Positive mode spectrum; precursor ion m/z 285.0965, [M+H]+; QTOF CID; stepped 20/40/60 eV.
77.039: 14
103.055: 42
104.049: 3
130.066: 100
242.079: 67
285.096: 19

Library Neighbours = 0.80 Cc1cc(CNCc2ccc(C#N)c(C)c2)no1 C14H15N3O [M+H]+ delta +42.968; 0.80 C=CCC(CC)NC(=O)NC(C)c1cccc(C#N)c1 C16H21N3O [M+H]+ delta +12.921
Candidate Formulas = C12H11F3N4O (+2.6 ppm), C8H18FN4O2PS (+7.1 ppm), C11H15F3O5 (+7.3 ppm); 34 CHNOPSFCl formulas within 10 ppm
Formula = C12H11F3N4O
Fragments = 103.055 C8H7+; 77.039 C6H5+
Smiles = OC(Cn1nnnc1C=Cc1ccccc1)C(F)(F)F
